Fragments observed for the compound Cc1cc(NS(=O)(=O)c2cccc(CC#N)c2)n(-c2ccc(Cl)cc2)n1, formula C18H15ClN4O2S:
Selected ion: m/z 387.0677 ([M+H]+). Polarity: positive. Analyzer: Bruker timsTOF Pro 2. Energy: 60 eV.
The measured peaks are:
ions <- data.frame(mz_values = c(206.0490, 190.0291, 189.0219, 179.0378, 172.0872, 171.0798, 170.0721, 165.0226, 164.0269, 155.0614, 153.0232, 152.0268, 145.0767, 138.0112, 132.0685, 131.0615, 126.0112, 125.0032, 118.0656, 99.0001),
  intensity_values = c(76, 5, 9, 100, 7, 5, 4, 50, 7, 31, 7, 5, 27, 7, 6, 11, 61, 6, 8, 26),
  label = c("C10H9ClN3+", NA, "C10H6ClN2+", NA, "C10H10N3+", NA, "C10H8N3+", NA, NA, NA, NA, NA, NA, NA, NA, NA, NA, NA, "C8H8N+", NA))
